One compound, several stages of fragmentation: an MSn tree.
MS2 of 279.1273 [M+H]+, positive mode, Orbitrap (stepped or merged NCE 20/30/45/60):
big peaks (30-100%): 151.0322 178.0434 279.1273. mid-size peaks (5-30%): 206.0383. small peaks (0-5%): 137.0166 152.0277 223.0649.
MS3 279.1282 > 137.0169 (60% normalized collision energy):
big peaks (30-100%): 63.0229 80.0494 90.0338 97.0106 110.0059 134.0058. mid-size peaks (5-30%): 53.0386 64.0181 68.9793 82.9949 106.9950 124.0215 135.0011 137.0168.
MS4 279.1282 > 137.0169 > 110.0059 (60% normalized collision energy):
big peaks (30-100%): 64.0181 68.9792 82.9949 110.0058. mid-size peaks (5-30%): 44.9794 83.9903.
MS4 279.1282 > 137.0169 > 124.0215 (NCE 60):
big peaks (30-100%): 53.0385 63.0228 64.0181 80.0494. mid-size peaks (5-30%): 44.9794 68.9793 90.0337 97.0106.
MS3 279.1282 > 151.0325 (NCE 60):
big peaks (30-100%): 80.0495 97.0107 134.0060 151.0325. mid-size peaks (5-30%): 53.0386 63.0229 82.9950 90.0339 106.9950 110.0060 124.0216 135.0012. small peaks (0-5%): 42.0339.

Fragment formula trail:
C13H19N4OS+ -(C7H14N2O)-> C6H5N2S+ -(CHN)-> C5H4NS+
FORMULA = C13H18N4OS
SMILES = CC(Nc1ncnc2ccsc12)C(=O)NC(C)(C)C
